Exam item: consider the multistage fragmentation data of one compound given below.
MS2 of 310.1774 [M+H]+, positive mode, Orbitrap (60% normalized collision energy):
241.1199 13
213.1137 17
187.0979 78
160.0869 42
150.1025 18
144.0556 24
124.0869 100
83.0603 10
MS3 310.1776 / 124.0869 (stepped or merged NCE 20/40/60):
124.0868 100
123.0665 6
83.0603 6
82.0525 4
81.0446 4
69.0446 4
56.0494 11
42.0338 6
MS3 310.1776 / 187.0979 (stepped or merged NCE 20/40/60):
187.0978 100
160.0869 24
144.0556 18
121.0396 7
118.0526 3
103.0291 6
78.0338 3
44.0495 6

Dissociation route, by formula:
C16H20N7+, minus C10H10N4 gives C6H10N3+
C16H20N7+, minus C6H9N3 gives C10H11N4+
1. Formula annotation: C16H19N7
2. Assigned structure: Cc1nc(N2CCN(c3nccn3C)CC2)c2ccncc2n1
